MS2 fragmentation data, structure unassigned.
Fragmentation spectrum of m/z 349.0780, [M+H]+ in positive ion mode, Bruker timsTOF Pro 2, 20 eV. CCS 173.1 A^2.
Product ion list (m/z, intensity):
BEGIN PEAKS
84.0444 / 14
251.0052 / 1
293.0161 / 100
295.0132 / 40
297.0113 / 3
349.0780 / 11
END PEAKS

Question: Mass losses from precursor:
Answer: C4H8 (butene) to 293.0161
Question: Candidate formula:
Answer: C14H18ClFN2O3S
Question: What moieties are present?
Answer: lactam, sulfonamide, benzene ring, aryl fluoride, aryl chloride
Question: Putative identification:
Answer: N-(1-tert-butyl-5-oxopyrrolidin-3-yl)-2-chloro-5-fluorobenzene-1-sulfonamide
Question: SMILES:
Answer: CC(C)(C)N1CC(NS(=O)(=O)c2cc(F)ccc2Cl)CC1=O
